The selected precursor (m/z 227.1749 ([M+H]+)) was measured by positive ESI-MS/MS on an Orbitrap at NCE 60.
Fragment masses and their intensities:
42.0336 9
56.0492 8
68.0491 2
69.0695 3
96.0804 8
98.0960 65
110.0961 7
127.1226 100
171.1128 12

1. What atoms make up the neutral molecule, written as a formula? C12H22N2O2
2. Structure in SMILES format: C1N(C(=O)OC(C)(C)C)CC12CCNCC2
